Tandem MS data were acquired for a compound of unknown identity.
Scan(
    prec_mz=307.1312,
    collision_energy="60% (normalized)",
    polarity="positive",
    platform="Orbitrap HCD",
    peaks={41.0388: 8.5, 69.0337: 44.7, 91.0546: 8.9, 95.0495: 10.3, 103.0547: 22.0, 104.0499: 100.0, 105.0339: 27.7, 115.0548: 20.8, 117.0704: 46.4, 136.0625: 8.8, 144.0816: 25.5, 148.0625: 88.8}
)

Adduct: [M+H]+
Formula: C16H14N6O
Smiles: c1cccc(-c2nc(CCNc3ncnc4[nH]ncc34)co2)c1
